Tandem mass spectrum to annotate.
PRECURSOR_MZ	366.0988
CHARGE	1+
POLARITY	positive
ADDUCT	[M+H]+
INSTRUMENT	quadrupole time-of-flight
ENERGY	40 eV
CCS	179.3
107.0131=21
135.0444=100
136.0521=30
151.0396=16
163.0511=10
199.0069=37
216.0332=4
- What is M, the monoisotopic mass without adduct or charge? 365.0909
- Best-matching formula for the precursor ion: C15H19F3NO4S+
- Peak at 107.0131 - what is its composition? C6H3O2+
- What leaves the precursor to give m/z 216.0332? C7H9F3
- Formula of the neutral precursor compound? C15H18F3NO4S
- What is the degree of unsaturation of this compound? 6
- Notes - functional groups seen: sulfonamide, benzene ring, trifluoromethyl
- Please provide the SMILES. O=S(=O)(NC1CCC(C(F)(F)F)CC1)c1ccc2c(c1)OCCO2
